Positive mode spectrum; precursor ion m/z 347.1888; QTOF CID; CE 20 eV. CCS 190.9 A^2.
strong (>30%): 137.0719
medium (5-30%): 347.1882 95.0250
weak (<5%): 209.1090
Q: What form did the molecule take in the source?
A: [M+H]+
Q: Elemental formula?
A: C18H23FN4O2
Q: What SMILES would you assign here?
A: COc1cc(N2CCN(C(=O)c3cnn(C(C)C)c3)CC2)ccc1F
